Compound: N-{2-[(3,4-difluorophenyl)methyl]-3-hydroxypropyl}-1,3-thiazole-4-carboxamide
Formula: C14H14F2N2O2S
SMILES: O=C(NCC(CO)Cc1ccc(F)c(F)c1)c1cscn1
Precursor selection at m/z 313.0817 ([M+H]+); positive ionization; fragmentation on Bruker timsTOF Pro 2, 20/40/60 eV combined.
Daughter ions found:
mz	abundance [%]	annotation
83.990	15	C3H2NS+
111.986	100	C4H2NOS+
113.981	5
127.036	45	C7H5F2+
141.012	19
167.067	36	C10H9F2+
295.072	35	C14H13F2N2OS+
313.082	18	C14H15F2N2O2S+
